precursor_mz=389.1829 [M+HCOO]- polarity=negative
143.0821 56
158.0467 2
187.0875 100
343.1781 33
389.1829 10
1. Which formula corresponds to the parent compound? C18H24N4O3
2. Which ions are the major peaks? 343.1781 C18H23N4O3-, 187.0875 C11H11N2O-, 143.0821 C6H11N2O2-
3. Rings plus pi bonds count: 9
4. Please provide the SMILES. n1c(CC)noc1-c1ccc(CCNC(=O)N2CCCC(O)C2)cc1
5. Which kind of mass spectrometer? Bruker timsTOF Pro 2
6. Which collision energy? 20 eV
7. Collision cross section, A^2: 200.2
